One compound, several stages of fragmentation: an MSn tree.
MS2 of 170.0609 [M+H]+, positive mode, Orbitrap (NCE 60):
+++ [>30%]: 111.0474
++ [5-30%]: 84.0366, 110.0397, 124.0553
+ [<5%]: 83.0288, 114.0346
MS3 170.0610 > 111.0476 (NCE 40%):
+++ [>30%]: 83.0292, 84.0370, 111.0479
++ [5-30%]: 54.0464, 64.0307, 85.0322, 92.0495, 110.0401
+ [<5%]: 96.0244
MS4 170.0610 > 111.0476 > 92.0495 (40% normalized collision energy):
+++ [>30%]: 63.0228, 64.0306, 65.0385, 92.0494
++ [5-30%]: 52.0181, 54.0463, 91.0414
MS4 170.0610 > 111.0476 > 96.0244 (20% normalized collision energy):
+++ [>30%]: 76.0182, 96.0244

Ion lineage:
C8H9FNO2+ -(C2H3O2)-> C6H6FN+ -(F)-> C6H6N+
C8H9FNO2+ -(C2H3O2)-> C6H6FN+ -(CH3)-> C5H3FN+
1. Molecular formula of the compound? C8H8FNO2
2. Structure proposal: O=C(O)CCc1cncc(F)c1
